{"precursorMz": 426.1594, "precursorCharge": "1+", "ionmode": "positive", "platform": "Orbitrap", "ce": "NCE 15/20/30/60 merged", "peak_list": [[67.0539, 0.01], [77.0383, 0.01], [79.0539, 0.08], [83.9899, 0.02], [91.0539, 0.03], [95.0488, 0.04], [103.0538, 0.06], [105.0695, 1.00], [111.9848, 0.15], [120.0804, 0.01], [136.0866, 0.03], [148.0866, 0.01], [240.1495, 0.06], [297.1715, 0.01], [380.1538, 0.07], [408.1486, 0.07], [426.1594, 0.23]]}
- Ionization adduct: [M+H]+
- What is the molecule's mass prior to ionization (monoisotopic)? 425.1522
- The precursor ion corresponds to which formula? C21H24N5O3S+
- What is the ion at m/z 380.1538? C20H22N5OS+
- Neutral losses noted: H2O (water) to 408.1486, CH2O2 (formic acid (or H2O + CO)) to 380.1538
- What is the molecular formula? C21H23N5O3S
- Name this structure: 4-{[1-(2-phenylethyl)-1H-1,2,3-triazol-4-yl]methyl}-1-(1,3-thiazole-5-carbonyl)piperidine-4-carboxylic acid
- Propose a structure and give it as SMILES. O=C(c1cncs1)N1CCC(Cc2cn(CCc3ccccc3)nn2)(C(=O)O)CC1
